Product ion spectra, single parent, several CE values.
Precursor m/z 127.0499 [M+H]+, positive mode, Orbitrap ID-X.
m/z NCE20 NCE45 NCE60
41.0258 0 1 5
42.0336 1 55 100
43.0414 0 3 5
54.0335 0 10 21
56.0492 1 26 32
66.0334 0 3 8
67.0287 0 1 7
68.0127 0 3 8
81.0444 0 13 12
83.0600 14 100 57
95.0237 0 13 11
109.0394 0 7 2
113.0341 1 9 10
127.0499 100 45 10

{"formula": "C5H6N2O2", "smiles": "Cn1cncc1C(=O)O", "name": "1-methyl-1H-imidazole-5-carboxylic acid"}
